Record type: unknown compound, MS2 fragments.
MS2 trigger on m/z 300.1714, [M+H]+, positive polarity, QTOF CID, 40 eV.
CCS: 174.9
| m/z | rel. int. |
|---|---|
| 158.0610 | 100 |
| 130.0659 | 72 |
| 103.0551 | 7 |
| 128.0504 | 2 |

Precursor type [M+H]+; M(neutral) = 300.1714 - 1.0073 = 299.1641 Da.
Exam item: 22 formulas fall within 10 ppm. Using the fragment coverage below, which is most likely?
C9H23ClFN7O +1.5 ppm, 55%
C8H23FN7O2P +2.1 ppm, 96%
C17H21N3O2 +2.5 ppm, 100%
C9H25N5O4S +4.7 ppm, 55%
C12H22ClN7 +5.4 ppm, 59%
On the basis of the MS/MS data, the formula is C17H21N3O2 (+2.5 ppm; 9 rings and double bonds).
My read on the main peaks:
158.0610 C10H8NO+, loss of C7H14N2O
130.0659 C9H8N+, loss of C8H14N2O2
Each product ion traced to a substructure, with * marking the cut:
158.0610 *C(=O)c1cccc2c1ccn2C
130.0659 *c1cccc2c1ccn2C
Result: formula C17H21N3O2, SMILES Cn1ccc2c(C(=O)N3CC(NC4CCOC4)C3)cccc21
